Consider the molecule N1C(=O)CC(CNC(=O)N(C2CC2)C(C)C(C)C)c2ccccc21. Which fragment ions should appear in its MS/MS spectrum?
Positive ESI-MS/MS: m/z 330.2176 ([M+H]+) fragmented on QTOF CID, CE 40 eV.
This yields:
(71.0860, 41); (118.0659, 71); (128.1442, 19); (132.0815, 24); (142.0659, 7); (160.0764, 100); (203.0819, 3)
CCS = 180.2
